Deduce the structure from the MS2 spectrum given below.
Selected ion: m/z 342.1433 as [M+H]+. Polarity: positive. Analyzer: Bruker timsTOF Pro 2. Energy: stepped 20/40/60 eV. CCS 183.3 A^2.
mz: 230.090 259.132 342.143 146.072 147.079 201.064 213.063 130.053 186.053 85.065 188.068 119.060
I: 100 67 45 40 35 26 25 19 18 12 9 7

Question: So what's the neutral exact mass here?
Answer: 341.1351
Question: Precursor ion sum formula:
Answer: C16H19F3N3O2+
Question: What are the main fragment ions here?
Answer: 230.090 C10H11F3N3+, 146.072 C8H8N3+, 130.053 C8H6N2+
Question: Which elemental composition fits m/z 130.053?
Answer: C8H6N2+
Question: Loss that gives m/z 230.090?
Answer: C6H8O2
Question: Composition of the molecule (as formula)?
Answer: C16H18F3N3O2
Question: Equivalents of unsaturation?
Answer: 8
Question: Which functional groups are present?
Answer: aniline nitrogen; benzene ring; trifluoromethyl
Question: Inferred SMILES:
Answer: c1(CNc2ccc(CC(F)(F)F)cc2)noc(C2CCOCC2)n1
